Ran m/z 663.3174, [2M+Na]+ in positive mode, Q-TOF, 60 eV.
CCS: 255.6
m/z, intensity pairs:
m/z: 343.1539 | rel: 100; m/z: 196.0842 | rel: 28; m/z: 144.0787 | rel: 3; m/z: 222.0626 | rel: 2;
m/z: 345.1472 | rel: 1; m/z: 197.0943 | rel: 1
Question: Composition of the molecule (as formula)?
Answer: C19H20N4O
Question: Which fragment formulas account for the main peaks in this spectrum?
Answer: 343.1539 C19H20N4NaO+, 196.0842 C10H11N3Na+, 144.0787 C8H11NNa+
Question: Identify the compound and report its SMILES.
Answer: Cn1cc(-c2ccccc2)c(NC(=O)NCCc2ccccc2)n1
Question: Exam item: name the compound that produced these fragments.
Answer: 3-(1-methyl-4-phenyl-1H-pyrazol-3-yl)-1-(2-phenylethyl)urea
